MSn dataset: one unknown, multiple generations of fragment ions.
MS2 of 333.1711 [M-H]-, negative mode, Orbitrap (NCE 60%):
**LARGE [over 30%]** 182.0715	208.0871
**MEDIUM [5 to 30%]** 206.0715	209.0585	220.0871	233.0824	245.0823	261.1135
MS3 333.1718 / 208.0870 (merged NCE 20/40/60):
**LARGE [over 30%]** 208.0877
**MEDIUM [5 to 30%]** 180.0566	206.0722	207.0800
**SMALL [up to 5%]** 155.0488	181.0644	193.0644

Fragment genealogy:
C20H21N4O-, minus C7H11NO gives C13H10N3-
{"formula": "C20H22N4O", "smiles": "CCc1c(C)c(C#N)c2nc3ccccc3n2c1NCC1CCCO1"}
